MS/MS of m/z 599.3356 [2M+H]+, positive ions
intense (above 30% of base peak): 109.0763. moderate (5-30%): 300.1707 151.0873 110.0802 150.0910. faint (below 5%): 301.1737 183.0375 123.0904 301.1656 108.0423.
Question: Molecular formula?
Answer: C17H21N3O2
Question: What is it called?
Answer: 3-(1,5-dimethyl-1H-pyrazol-4-yl)-1-(3-methyl-3,4-dihydro-2H-1,4-benzoxazin-4-yl)propan-1-one
Question: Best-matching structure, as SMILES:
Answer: Cc1c(CCC(=O)N2c3ccccc3OCC2C)cnn1C
Question: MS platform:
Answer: Bruker timsTOF Pro 2
Question: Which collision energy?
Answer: 60 eV
Question: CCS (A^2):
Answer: 236.7
